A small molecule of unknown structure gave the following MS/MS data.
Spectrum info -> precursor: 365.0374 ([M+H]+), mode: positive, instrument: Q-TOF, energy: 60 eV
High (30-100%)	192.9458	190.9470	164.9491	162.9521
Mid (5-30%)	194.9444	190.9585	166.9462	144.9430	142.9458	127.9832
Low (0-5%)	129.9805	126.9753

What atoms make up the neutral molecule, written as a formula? C16H11Cl2FN4O. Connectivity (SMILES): Cc1nc(NC(=O)c2cc(F)c(Cl)cc2Cl)n(-c2ccccc2)n1.
